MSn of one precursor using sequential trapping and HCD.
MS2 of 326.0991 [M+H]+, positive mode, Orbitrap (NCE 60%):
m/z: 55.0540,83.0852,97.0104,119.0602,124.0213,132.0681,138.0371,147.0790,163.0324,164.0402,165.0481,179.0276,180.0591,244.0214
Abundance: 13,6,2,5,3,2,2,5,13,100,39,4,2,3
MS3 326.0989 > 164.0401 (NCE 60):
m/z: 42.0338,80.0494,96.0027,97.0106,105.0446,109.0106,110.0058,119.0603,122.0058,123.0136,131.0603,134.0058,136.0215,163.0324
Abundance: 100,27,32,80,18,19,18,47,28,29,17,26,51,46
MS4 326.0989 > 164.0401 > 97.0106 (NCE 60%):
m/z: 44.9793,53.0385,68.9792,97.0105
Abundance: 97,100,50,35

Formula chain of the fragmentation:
C14H20N3O2S2+ -(C6H12NO2S)-> C8H8N2S+
Formula: C14H19N3O2S2
Name: N-CYCLOHEXYL-4-(1-METHYL-1H-PYRAZOL-5-YL)THIOPHENE-2-SULFONAMIDE
Smiles: c1(-c2csc(S(=O)(=O)NC3CCCCC3)c2)ccnn1C
